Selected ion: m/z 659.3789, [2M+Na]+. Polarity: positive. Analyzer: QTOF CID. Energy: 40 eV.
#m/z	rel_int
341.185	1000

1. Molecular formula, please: C18H26N2O3
2. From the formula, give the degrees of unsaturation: 7
